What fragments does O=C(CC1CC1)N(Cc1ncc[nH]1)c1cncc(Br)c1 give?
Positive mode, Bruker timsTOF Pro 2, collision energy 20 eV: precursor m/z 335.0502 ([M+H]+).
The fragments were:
81.0458/4 C4H5N2+, 172.9717/36 C5H6BrN2+, 253.0090/100 C9H10BrN4+, 255.0114/10 C10H12BrN2O+, 335.0511/20 C14H16BrN4O+
Ion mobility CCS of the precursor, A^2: 173.6
